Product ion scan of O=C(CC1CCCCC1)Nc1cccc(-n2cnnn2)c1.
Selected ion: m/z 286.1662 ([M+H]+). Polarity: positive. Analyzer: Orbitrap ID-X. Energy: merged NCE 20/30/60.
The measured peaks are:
LARGE (>30%): 134.0710; 55.0540; 286.1664
MEDIUM (5-30%): 97.1009; 107.0600; 113.0706; 131.0852; 92.0491; 80.0491; 91.0538; 174.0913; 117.0444
SMALL (<5%): 258.1602; 93.0569; 69.0695; 65.0382
